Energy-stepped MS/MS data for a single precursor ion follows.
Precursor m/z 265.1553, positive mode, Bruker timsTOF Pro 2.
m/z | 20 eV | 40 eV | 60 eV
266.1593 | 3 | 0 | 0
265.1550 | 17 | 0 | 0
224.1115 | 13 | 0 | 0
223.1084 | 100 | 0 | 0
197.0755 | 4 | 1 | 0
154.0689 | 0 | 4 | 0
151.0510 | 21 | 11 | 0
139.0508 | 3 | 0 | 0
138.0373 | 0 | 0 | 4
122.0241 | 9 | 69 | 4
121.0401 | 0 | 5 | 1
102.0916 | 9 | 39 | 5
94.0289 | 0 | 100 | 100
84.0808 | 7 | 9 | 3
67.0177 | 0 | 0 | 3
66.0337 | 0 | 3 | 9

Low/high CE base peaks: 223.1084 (C11H15N2O3+) / 94.0289 (C5H4NO+).
ADDUCT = [M+H]+
FORMULA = C14H20N2O3
SMILES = CC(C)Oc1cccnc1C(=O)N1CC(C)(CO)C1
